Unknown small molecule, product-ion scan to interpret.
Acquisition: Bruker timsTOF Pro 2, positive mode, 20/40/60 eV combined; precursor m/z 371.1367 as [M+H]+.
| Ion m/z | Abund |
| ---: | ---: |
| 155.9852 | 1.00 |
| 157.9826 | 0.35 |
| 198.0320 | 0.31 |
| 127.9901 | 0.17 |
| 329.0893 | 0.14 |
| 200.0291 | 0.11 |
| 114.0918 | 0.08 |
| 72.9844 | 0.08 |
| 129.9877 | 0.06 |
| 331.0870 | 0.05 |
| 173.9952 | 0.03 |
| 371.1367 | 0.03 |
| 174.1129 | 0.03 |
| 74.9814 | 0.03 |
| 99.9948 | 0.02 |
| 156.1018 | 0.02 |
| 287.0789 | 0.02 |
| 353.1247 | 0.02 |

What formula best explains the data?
C17H23ClN2O5
Name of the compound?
3-{1-[5-chloro-6-(propan-2-yloxy)pyridin-3-yl]-N-(oxan-4-yl)formamido}propanoic acid
Structural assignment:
CC(C)Oc1ncc(C(=O)N(CCC(=O)O)C2CCOCC2)cc1Cl
